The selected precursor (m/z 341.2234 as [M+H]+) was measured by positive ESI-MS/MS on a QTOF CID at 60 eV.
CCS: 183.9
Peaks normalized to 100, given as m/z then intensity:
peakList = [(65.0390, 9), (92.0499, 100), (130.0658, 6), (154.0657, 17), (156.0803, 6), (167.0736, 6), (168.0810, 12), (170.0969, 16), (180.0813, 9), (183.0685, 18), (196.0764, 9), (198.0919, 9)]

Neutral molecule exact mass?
340.2151
Which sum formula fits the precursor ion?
C21H29N2O2+
Label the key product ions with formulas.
198.0919 C13H12NO+; 196.0764 C13H10NO+; 183.0685 C12H9NO+; 170.0969 C12H12N+; 168.0810 C12H10N+; 154.0657 C11H8N+; 92.0499 C6H6N+; 65.0390 C5H5+
m/z 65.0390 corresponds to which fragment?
C5H5+
What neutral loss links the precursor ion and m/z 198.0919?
C8H17NO
Q: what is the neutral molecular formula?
C21H28N2O2
What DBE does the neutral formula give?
9
Please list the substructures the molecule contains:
secondary amine; benzene ring; pyridine
Output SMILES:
C1C(CNCc2ccccc2OCc2ccccn2)CCOC1(C)C
